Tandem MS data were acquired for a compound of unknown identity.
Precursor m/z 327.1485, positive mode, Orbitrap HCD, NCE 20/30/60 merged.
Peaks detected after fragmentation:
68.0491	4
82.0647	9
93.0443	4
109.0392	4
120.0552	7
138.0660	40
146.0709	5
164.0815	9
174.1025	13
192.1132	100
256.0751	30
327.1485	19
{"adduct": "[M+H]+", "formula": "C14H22N4O3S", "smiles": "O=S(=O)(C1CCN(c2nccc(CO)n2)CC1)N1CCCC1"}
